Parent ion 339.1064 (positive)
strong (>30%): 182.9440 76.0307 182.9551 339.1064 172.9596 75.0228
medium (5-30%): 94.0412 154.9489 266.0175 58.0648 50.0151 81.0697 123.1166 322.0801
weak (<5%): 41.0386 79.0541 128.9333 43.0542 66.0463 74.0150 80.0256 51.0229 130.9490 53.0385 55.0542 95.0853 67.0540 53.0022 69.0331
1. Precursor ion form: [M+H]+
2. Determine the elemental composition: C16H23BrN2O
3. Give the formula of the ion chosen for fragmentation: C16H24BrN2O+
4. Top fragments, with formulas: 182.9440 C7H4BrO+, 76.0307 C6H4+, 75.0228 C6H3+
5. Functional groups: amide; secondary amine; benzene ring; piperidine; aryl bromide
6. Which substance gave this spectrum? 3-bromo-N-(2,2,6,6-tetramethylpiperidin-4-yl)benzamide
7. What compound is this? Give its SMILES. CC1(C)CC(NC(=O)c2cccc(Br)c2)CC(C)(C)N1
8. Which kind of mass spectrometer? Orbitrap ID-X, MSn scans merged into one pseudo-MS2
9. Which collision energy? stepped or merged NCE 20/30/40/60
